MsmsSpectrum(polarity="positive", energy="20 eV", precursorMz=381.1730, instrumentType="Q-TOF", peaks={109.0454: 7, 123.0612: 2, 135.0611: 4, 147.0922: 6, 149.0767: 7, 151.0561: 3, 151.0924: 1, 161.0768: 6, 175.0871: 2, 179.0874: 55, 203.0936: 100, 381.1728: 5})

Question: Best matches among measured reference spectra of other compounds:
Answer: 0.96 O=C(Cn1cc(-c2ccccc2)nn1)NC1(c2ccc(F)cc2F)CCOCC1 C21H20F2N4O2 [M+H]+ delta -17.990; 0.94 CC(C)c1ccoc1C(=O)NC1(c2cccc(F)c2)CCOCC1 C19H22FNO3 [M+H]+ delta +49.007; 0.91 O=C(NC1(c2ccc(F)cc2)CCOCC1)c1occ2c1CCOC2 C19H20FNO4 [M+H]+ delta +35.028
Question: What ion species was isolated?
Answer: [M+H]+
Question: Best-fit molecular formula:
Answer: C21H21FN4O2
Question: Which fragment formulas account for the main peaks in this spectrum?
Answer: 179.0874 C11H12FO+, 149.0767 C10H10F+, 109.0454 C7H6F+
Question: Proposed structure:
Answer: O=C(Cn1cc(-c2ccccc2)nn1)NC1(c2ccc(F)cc2)CCOCC1
